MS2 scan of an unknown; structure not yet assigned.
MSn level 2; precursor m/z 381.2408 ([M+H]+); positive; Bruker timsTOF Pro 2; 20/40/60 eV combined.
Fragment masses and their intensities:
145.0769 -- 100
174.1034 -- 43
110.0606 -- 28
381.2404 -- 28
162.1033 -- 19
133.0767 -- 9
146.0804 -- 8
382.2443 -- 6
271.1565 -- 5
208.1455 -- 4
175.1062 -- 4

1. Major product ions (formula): 174.1034 C10H12N3+, 162.1033 C9H12N3+, 145.0769 C9H9N2+, 133.0767 C8H9N2+, 110.0606 C6H8NO+
2. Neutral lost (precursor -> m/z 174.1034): C11H17N3O
3. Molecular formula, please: C21H28N6O
4. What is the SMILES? Cc1nn(C)c(C)c1C1C(CNCc2nc3ccccc3n2C)CC(=O)N1C
